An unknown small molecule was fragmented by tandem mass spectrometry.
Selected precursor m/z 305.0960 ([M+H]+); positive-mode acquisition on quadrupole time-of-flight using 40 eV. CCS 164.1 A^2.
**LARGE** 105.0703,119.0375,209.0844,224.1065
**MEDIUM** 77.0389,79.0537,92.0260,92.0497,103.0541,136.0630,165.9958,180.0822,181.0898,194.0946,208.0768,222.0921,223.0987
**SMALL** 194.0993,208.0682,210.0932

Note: [M+H]+ assumed; M = 305.0960 - 1.0073 = 304.0887 Da.
Accurate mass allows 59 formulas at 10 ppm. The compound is C15H16N2O3S (+1.8 ppm, 9 rings plus double bonds).
Consistent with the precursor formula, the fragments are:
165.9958 C7H4NO2S+, loss of C8H13NO
136.0630 C7H8N2O+, loss of C8H9O2S
119.0375 C7H5NO+, loss of C8H12NO2S
105.0703 C8H9+, loss of C7H8N2O3S
103.0541 C8H7+, loss of C7H10N2O3S
92.0497 C6H6N+, loss of C9H11NO3S
79.0537 C6H7+, loss of C9H10N2O3S
77.0389 C6H5+, loss of C9H12N2O3S; phenyl
Fragments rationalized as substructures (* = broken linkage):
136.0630 *Nc1ccccc1C(N)=O
119.0375 *c1ccccc1C(N)=O
105.0703 *c1cc(C)ccc1C
103.0541 *c1cc(C)ccc1C
ID: Cc1ccc(C)c(S(=O)(=O)Nc2ccccc2C(N)=O)c1  FORMULA: C15H16N2O3S
